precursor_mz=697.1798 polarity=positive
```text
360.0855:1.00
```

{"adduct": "[2M+Na]+", "formula": "C14H18F3NO3S", "instrument": "Bruker timsTOF Pro 2", "collision_energy": "20 eV", "ccs": "246.1"}
